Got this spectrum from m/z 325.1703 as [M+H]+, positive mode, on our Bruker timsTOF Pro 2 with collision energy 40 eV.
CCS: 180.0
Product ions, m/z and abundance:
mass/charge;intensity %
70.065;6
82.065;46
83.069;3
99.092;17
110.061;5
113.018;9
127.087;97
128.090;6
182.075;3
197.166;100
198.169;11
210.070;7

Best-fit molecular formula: C15H24N4O2S. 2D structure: CC(C)(CC)NC(=O)CN1CCCC1C(=O)Nc1nccs1.
